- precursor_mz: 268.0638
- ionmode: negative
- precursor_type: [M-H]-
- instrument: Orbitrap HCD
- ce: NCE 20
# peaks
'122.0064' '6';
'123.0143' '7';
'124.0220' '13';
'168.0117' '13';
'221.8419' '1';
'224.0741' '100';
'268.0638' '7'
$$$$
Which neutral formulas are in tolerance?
C9H13F2NO6 (-0.1 ppm), C7H16ClN5O2S (-0.9 ppm), C10H17F2NOS2 (-3.3 ppm), C15H12ClN3 (-3.3 ppm), C12H15NO4S (-4.1 ppm); 12 CHNOPSFCl formulas within 5 ppm
Formula:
C12H15NO4S
Structure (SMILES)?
CC(C)(C)OC(=O)N1CCc2sc(C(=O)O)cc21
